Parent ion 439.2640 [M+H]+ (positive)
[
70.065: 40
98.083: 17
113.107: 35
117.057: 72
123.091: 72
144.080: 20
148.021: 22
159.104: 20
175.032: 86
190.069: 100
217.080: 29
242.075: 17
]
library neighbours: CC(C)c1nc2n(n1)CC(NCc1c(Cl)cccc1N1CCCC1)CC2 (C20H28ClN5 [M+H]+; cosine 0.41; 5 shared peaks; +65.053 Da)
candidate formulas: C24H34N6S (+0.4 ppm), C21H43O5PS (-0.4 ppm), C16H35F5N6S (+0.7 ppm), C19H38N2O9 (-2.3 ppm); 42 CHNOPSFCl formulas within 5 ppm
formula: C24H34N6S
smiles: C1CN(c2nn3cc(-c4ccc(C(C)C)cc4)nc3s2)CCC1CN1CCN(C)CC1
instrument: Orbitrap ID-X
collision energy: 60% (normalized)
